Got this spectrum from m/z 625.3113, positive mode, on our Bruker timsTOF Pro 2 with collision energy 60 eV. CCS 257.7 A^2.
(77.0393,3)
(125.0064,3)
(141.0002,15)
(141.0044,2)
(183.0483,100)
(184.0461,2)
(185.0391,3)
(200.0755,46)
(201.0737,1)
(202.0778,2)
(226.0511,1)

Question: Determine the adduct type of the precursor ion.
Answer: [2M+H]+
Question: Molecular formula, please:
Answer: C15H24N2O3S
Question: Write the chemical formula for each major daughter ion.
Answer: 200.0755 C9H14NO2S+; 183.0483 C9H11O2S+; 141.0002 C6H5O2S+; 125.0064 C6H5OS+; 77.0393 C6H5+
Question: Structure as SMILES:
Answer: CC(C)C(C)NC(=O)NCCCS(=O)(=O)c1ccccc1
Question: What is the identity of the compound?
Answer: 1-[3-(benzenesulfonyl)propyl]-3-(3-methylbutan-2-yl)urea
